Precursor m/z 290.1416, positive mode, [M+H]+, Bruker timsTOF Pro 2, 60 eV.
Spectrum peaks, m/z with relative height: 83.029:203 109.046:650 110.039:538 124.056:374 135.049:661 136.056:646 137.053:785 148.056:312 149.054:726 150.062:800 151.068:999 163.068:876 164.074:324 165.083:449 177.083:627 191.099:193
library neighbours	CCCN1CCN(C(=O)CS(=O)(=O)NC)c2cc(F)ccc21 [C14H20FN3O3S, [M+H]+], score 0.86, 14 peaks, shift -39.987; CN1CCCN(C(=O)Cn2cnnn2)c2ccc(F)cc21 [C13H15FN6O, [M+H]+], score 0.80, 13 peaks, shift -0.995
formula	C14H16FN5O
fragments	163.068 C9H8FN2+, 151.068 C8H8FN2+, 137.053 C7H6FN2+, 135.049 C8H6FN+, 109.046 C7H6F+
diagnostic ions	109.046 = fluorobenzyl
smiles	CN1CCCN(C(=O)Cn2cncn2)c2ccc(F)cc21
name	1-(7-fluoro-5-methyl-2,3,4,5-tetrahydro-1H-1,5-benzodiazepin-1-yl)-2-(1H-1,2,4-triazol-1-yl)ethan-1-one
